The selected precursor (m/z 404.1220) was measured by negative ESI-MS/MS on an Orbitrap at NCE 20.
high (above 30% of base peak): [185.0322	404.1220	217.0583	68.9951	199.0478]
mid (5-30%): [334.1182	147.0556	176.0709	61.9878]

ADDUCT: [M-H]-
FORMULA: C20H18F3N3O3
SMILES: c12cc(CNC(=O)Cn3c(C(F)(F)F)nc4ccccc43)ccc1OCCCO2
NAME: N-[(3,4-DIHYDRO-2H-1,5-BENZODIOXEPIN-7-YL)METHYL]-2-[2-(TRIFLUOROMETHYL)-1H-1,3-BENZODIAZOL-1-YL]ACETAMIDE
